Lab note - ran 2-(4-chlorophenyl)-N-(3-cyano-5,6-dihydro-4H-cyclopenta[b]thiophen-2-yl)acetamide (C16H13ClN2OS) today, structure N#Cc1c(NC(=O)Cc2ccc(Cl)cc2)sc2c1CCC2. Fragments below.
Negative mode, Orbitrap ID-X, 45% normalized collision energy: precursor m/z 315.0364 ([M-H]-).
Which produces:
strong (30-100%): m/z 125.0157 [C7H6Cl-] 136.0219 [C7H6NS-]
medium (5-30%): m/z 162.0250 [C8H6N2S-] 315.0358 [C16H12ClN2OS-]
weak (0-5%): m/z 163.0328 [C8H7N2S-]
